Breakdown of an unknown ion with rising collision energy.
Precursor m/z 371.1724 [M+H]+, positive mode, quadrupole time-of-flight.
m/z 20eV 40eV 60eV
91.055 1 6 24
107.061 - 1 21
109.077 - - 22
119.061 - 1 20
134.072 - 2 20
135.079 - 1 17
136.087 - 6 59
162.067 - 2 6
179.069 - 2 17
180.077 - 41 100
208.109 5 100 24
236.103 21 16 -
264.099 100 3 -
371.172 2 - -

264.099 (C12H14N3O4+) dominates at low energy and 180.077 (C8H10N3O2+) at high energy.
For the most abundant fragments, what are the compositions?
264.099 C12H14N3O4+; 236.103 C11H14N3O3+; 208.109 C10H14N3O2+; 180.077 C8H10N3O2+; 136.087 C7H10N3+; 134.072 C7H8N3+; 119.061 C7H7N2+; 109.077 C6H9N2+
Provide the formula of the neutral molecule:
C19H22N4O4
Structural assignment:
c1ccccc1CNC(=O)Cn1nc2c(cc1=O)CN(C(=O)OCC)CC2
State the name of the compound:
ethyl 2-[(benzylcarbamoyl)methyl]-3-oxo-2H,3H,5H,6H,7H,8H-pyrido[4,3-c]pyridazine-6-carboxylate
